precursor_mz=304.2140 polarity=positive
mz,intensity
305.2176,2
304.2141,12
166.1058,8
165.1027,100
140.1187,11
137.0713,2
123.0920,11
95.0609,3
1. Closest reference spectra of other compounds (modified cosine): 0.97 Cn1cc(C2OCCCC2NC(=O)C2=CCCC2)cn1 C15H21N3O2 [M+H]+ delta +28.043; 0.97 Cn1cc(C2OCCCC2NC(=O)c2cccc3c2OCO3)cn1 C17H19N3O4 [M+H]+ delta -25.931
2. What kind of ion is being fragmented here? [M+H]+
3. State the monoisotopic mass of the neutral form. 303.2059
4. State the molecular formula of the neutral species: C16H25N5O
5. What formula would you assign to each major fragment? 165.1027 C9H13N2O+, 140.1187 C7H14N3+, 123.0920 C7H11N2+
6. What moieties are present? secondary amine; pyrazole
7. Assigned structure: CC(CCn1cccn1)NC1CCCOC1c1cnn(C)c1
8. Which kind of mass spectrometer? Bruker timsTOF Pro 2
9. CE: 20 eV
10. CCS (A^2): 169.7
